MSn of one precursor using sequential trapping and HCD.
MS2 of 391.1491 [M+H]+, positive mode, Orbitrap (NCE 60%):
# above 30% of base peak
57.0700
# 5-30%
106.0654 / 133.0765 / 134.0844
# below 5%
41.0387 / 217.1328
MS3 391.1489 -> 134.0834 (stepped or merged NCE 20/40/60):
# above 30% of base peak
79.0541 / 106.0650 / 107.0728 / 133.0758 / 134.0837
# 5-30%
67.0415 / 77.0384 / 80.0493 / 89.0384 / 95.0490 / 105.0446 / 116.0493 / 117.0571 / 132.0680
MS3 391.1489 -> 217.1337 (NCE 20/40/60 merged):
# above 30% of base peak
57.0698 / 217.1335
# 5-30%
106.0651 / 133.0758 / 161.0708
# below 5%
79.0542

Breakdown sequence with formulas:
C20H24FN2O3S+ -(C12H14FO3S)-> C8H10N2+
C20H24FN2O3S+ -(C7H7FO2S)-> C13H17N2O+
Provide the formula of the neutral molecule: C20H23FN2O3S
Proposed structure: Cc1cc(F)ccc1S(=O)(=O)Nc1ccc2c(c1)N(C(=O)C(C)(C)C)CC2
